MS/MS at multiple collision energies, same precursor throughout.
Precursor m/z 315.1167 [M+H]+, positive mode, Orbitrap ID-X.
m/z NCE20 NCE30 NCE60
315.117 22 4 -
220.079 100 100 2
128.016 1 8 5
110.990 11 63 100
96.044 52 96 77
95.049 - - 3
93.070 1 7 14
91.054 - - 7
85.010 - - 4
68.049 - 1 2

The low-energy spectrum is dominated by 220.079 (C12H14NOS+), the high-energy spectrum by 110.990 (C5H3OS+).
Fragments	220.079 C12H14NOS+; 110.990 C5H3OS+; 96.044 C5H6NO+; 93.070 C7H9+
Formula	C17H18N2O2S
Smiles	N1(C(=O)c2ccsc2)C2CCC1CC(Oc1cccnc1)C2
